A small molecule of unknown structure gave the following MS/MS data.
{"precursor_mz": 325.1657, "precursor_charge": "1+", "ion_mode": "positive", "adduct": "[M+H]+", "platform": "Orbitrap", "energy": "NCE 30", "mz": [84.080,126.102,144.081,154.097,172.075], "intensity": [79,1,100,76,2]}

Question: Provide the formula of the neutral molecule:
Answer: C18H20N4O2
Question: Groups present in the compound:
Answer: amide, benzene ring, indole, piperidine
Question: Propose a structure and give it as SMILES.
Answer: Cc1cccc2c(CC(=O)N3CCCCC3c3ncon3)c[nH]c12
